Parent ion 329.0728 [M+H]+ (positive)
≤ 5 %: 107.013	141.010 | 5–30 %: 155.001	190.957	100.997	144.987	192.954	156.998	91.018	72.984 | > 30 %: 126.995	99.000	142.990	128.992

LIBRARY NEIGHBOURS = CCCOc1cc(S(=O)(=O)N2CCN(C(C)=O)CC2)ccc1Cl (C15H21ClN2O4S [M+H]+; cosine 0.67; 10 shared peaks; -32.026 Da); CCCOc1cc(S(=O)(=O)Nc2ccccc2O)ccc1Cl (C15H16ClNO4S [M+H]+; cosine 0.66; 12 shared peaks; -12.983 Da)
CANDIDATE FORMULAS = C14H14ClF5O (+0.6 ppm), C14H17ClN2O3S (+2.1 ppm), C10H7F3N8O2 (+3.4 ppm), C12H14ClFN6S (-5.5 ppm), C10H17ClN2O8 (-5.5 ppm); 94 CHNOPSFCl formulas within 10 ppm
FORMULA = C14H17ClN2O3S
PRECURSOR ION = C14H18ClN2O3S+
FRAGMENTS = 190.957 C6H4ClO3S+; 126.995 C6H4ClO+; 99.000 C5H4Cl+; 91.018 C6H3O+
GROUPS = benzene ring, pyrazole, aryl chloride
SMILES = CCCOc1cc(S(=O)(=O)n2nc(C)cc2C)ccc1Cl
NAME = 1-(4-chloro-3-propoxybenzenesulfonyl)-3,5-dimethyl-1H-pyrazole
INSTRUMENT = Bruker timsTOF Pro 2
COLLISION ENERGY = 40 eV
CCS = 174.8
